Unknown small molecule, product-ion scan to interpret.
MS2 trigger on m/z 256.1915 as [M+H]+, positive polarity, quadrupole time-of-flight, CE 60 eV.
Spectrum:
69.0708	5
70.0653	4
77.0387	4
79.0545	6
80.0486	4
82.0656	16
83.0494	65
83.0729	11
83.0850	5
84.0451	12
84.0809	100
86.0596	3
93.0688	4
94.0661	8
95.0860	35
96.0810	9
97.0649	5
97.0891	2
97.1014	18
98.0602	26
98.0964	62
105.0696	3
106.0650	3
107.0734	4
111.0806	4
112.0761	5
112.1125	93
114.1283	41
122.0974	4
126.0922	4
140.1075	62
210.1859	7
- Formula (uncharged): C14H25NO3
- What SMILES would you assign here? CCC1CCCN(C(=O)CC(C)(C)CC(=O)O)C1
